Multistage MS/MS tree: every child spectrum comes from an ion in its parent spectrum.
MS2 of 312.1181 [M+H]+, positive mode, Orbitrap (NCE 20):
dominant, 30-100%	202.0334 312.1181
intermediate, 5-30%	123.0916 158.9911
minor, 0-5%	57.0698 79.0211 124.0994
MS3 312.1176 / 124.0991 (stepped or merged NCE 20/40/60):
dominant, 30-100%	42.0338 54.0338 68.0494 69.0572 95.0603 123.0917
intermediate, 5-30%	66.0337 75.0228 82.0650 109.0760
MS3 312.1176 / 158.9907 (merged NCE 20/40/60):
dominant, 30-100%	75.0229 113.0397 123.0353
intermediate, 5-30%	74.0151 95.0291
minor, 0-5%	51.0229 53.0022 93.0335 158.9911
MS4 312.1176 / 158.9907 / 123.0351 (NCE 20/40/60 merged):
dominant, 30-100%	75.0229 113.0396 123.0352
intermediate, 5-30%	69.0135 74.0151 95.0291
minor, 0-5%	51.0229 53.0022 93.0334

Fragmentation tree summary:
C14H19FN3O2S+, minus C7H7FNO2S gives C7H12N2+
C14H19FN3O2S+, minus C8H15N3 gives C6H4FO2S+
Formula	C14H18FN3O2S
Smiles	CN(Cc1cn(CC)nc1C)S(=O)(=O)c1ccc(F)cc1
